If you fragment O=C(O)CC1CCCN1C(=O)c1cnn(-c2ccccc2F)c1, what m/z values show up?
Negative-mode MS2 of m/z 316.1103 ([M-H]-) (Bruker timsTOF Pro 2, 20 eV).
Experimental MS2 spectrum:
BIG PEAKS (above 30% of base peak) | 272.1205,316.1085
MID-SIZE PEAKS (5-30%) | 161.0522,245.1095,141.0458
SMALL PEAKS (below 5%) | 221.1098
CCS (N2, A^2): 174.7
